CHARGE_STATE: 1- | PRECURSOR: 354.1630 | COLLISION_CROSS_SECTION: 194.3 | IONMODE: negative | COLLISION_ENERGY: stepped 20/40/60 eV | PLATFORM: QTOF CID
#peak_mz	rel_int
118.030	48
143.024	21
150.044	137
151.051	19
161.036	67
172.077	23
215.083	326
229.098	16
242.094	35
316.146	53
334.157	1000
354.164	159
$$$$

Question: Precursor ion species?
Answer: [M-H]-
Question: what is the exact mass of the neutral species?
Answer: 355.1696
Question: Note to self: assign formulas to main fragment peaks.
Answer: 334.157 C20H20N3O2-; 215.083 C12H11N2O2-; 161.036 C8H5N2O2-
Question: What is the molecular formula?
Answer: C20H22FN3O2
Question: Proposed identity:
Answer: 1-benzyl-N-(5-carbamoyl-2-fluorophenyl)piperidine-3-carboxamide
Question: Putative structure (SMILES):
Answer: NC(=O)c1ccc(F)c(NC(=O)C2CCCN(Cc3ccccc3)C2)c1
